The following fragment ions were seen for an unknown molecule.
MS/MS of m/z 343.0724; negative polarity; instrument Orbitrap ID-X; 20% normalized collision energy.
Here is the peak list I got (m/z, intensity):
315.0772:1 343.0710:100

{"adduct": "[M-H]-", "formula": "C20H12N2O4", "groups": "nitrile, benzene ring, pyridine", "smiles": "N#Cc1c(-c2ccc3c(c2)OCO3)c2c([nH]c1=O)-c1ccccc1OC2"}
